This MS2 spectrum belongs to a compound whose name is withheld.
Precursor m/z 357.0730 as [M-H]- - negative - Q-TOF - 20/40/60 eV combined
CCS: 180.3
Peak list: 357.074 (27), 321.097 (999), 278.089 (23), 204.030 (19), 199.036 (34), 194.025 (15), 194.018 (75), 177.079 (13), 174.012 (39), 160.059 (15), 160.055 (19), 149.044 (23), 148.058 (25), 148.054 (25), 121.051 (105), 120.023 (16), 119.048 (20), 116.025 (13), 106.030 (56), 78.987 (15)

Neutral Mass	358.0808
Formula	C15H14ClF3N4O
Groups	amide, aniline nitrogen, benzene ring, pyrazole, trifluoromethyl, aryl chloride
Name	5-amino-N-{1-[2-chloro-5-(trifluoromethyl)phenyl]cyclopropyl}-1-methyl-1H-pyrazole-4-carboxamide
Smiles	Cn1ncc(C(=O)NC2(c3cc(C(F)(F)F)ccc3Cl)CC2)c1N
